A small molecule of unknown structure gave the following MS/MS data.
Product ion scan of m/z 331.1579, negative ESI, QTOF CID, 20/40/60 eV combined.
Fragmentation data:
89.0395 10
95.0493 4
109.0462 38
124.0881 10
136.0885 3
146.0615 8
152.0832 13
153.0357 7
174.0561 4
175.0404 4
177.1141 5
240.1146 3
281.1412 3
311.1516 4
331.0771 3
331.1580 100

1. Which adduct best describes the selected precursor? [M-H]-
2. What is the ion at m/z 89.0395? C7H5-
3. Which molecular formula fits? C17H21FN4O2
4. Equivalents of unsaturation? 9
5. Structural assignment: CCCc1n[nH]c(C2CN(C(=O)c3cc(C)ccc3F)CCO2)n1
